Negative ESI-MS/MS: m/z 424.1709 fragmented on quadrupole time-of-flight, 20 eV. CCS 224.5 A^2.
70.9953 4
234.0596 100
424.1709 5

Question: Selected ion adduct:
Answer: [M-H]-
Question: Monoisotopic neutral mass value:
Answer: 425.1773
Question: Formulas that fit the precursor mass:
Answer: C21H21F2N7O (+1.4 ppm), C23H27N3O3S (+2.0 ppm), C11H27F4N9S2 (+3.5 ppm), C18H25ClFN7O2 (+9.3 ppm); 136 CHNOPSFCl formulas within 10 ppm
Question: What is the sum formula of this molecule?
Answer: C23H27N3O3S
Question: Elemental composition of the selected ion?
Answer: C23H26N3O3S-
Question: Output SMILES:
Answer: COc1ccc(-c2nc(C)c(C(=O)NCc3ccc(CN(C)C)cc3)s2)cc1OC
